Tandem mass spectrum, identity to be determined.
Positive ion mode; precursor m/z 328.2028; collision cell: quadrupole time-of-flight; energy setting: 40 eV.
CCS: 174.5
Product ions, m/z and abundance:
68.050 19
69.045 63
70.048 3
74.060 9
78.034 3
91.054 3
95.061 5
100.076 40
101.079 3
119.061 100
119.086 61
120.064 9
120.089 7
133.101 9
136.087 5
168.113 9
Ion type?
[M+H]+
From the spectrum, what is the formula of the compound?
C19H25N3O2
Annotation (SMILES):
COC1CC(c2ncc[nH]2)N(C(=O)CCc2ccc(C)cc2C)C1
